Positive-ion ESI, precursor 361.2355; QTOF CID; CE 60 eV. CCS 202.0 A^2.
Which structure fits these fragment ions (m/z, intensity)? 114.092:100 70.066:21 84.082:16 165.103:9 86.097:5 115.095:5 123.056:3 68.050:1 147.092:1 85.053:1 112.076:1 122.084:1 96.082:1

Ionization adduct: [M+H]+. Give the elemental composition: C18H28N6O2. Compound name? 3-tert-butyl-1-methyl-N-{1-[2-(morpholin-4-yl)ethyl]-1H-pyrazol-4-yl}-1H-pyrazole-4-carboxamide. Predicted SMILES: Cn1cc(C(=O)Nc2cnn(CCN3CCOCC3)c2)c(C(C)(C)C)n1.
